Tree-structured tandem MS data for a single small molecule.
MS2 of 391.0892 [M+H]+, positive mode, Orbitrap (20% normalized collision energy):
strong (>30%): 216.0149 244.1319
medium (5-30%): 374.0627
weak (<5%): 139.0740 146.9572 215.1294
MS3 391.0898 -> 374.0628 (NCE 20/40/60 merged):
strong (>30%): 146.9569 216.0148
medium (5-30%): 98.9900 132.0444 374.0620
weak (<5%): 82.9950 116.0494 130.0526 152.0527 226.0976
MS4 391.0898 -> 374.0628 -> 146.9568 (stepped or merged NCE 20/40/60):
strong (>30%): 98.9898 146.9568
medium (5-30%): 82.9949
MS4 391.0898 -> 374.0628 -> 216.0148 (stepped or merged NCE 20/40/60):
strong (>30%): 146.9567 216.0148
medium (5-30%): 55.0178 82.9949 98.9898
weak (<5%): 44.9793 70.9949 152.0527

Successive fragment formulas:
C17H19N4O3S2+ -(H3N)-> C17H16N3O3S2+ -(C13H13N3O)-> C4H3O2S2+
C17H19N4O3S2+ -(H3N)-> C17H16N3O3S2+ -(C9H6N2O)-> C8H10NO2S2+
Question: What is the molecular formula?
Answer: C17H18N4O3S2
Question: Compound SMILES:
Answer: C1CCN(S(=O)(=O)c2cccs2)C1c1nc(-c2ccc(CN)cc2)no1
